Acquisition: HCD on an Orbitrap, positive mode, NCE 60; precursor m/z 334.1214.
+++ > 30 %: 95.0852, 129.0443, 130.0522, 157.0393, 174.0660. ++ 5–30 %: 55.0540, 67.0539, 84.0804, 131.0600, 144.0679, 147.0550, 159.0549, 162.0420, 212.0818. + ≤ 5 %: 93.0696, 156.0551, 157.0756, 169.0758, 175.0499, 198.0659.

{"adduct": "[M+H]+", "neutral_mass": "333.1147", "formula": "C16H19N3O3S", "rdbe": "9", "smiles": "CC1(C)CC(NC(=O)c2ccnc3ccncc23)CCS1(=O)=O"}
